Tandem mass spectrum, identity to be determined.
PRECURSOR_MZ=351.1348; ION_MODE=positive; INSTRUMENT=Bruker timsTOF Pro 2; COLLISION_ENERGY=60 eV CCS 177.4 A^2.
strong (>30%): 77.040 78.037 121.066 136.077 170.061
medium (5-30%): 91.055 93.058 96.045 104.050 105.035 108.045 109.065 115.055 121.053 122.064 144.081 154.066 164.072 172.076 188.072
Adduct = [M+H]+
Formula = C20H18N2O4
Smiles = COc1ccc(NC(=O)COc2cccc(Oc3ccccn3)c2)cc1
